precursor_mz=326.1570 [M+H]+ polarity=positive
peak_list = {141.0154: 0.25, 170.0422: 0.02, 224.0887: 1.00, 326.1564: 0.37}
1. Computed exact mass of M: 325.1489
2. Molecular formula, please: C17H21F2NO3
3. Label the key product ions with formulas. 224.0887 C12H12F2NO+; 141.0154 C7H3F2O+
4. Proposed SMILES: O=C(c1cccc(F)c1F)N1CCC(OCC2CCOC2)CC1
5. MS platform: Bruker timsTOF Pro 2
6. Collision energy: 20 eV
7. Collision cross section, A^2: 166.7
